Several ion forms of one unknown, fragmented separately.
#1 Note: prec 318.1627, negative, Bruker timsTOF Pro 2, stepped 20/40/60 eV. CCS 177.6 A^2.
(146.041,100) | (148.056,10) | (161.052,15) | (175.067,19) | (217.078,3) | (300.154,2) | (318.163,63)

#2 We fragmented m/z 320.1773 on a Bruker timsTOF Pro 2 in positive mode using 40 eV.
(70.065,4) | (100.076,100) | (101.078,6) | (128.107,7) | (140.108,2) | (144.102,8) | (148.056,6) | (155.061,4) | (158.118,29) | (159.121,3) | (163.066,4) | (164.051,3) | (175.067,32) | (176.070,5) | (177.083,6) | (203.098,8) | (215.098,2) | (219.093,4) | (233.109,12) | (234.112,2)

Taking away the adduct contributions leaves 319.1700 from 318.1627 as [M-H]-; 319.1700 from 320.1773 as [M+H]+.
1. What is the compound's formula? C17H22FN3O2
2. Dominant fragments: from the [M+H]+ precursor, 233.109 C13H14FN2O+, 175.067 C10H8FN2+, 158.118 C8H16NO2+, 144.102 C7H14NO2+, 100.076 C5H10NO+
3. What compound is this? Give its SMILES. CC(O)(CNc1ccnc2c(F)cccc12)CN1CCOCC1
